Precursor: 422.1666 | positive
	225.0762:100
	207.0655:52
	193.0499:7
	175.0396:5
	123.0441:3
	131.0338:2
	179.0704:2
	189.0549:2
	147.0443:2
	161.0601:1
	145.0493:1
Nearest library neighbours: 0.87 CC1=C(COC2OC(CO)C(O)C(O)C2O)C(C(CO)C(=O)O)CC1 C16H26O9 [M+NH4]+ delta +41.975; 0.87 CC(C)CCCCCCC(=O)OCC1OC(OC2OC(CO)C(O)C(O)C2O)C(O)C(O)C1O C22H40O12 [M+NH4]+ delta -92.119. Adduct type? [M+NH4]+. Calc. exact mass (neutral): 404.1319. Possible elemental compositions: C12H21N8O6P (+1.5 ppm), C17H24O11 (+2.3 ppm), C20H30Cl2O2S (-3.9 ppm), C14H28Cl2FN4O2P (+4.2 ppm); 85 CHNOPSFCl formulas within 5 ppm. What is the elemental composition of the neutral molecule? C17H24O11. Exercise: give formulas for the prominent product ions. 225.0762 C11H13O5+, 207.0655 C11H11O4+, 193.0499 C10H9O4+, 175.0396 C10H7O3+. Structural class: Terpene glycosides. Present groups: ester; alcohol; methoxy; glycoside. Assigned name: Deacetylasperulosidic acid methyl ester. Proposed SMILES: C(=O)(OC)C1=COC(OC2OC(CO)C(O)C(O)C2O)C2C(CO)=CC(O)C12. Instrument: Orbitrap ID-X. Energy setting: NCE 15%.
